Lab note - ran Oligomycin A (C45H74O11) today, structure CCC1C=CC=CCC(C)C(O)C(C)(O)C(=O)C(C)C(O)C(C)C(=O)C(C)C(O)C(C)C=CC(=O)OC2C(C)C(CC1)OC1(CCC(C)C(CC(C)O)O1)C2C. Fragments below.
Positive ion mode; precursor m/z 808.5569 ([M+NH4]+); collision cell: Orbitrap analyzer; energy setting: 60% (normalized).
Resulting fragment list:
133.101:36 (C10H13+)
121.101:37 (C9H13+)
119.085:47 (C9H11+)
109.101:52 (C8H13+)
109.064:29 (C7H9O+)
107.085:82 (C8H11+)
105.070:42 (C8H9+)
95.085:100 (C7H11+)
95.049:35 (C6H7O+)
93.070:69 (C7H9+)
91.054:51 (C7H7+)
81.070:62 (C6H9+)
79.054:35 (C6H7+)
69.070:53 (C5H9+)
67.054:66 (C5H7+)
